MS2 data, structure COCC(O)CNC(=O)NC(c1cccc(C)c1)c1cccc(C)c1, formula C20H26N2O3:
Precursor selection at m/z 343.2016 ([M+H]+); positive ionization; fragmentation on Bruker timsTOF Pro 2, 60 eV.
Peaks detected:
intense: 165.070 180.094 [C14H12+]. moderate: 178.078 [C14H10+] 179.086 [C14H11+]. faint: 155.086 193.101 [C15H13+] 195.117 [C15H15+].
Collision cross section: 189.7
